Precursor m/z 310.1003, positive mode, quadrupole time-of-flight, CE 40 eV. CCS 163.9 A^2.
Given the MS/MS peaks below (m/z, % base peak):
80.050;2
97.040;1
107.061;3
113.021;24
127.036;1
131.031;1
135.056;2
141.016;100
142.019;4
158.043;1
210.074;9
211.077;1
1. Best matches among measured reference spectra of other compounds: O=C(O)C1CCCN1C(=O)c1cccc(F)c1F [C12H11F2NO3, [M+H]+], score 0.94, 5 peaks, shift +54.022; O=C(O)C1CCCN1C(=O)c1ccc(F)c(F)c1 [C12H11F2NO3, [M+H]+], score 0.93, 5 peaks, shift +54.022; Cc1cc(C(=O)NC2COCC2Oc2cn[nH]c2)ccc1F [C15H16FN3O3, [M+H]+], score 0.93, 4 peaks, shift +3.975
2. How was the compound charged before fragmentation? [M+H]+
3. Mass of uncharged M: 309.0925
4. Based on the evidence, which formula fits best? C14H13F2N3O3
5. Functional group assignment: amide, benzene ring, pyrazole, aryl fluoride
6. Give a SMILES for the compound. N(C(=O)c1ccc(F)c(F)c1)C1COCC1Oc1cn[nH]c1
7. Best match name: 3,4-difluoro-N-[(3S,4S)-4-(1H-pyrazol-4-yloxy)oxolan-3-yl]benzamide
